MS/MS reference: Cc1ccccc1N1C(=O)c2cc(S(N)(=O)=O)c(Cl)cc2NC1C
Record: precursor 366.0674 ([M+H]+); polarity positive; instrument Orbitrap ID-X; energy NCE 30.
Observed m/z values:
5-30%: [277.005]
>30%: [258.994]
